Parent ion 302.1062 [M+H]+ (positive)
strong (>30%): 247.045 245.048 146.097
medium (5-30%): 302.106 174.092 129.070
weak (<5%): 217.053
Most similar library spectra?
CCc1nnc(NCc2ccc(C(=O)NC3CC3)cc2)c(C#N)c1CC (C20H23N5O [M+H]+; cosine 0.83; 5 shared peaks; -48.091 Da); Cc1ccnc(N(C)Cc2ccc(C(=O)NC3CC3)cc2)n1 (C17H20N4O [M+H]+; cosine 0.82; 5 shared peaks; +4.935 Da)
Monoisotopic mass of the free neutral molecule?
301.0982
What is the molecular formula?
C16H16ClN3O
Fragment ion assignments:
245.048 C13H10ClN2O+; 174.092 C11H12NO+; 146.097 C10H12N+
Compute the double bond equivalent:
10
Q: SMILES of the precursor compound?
O=C(NC1CC1)c1ccc(CNc2ccc(Cl)cn2)cc1
Which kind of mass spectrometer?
Bruker timsTOF Pro 2
Collision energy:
20 eV
Collision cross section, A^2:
177.2
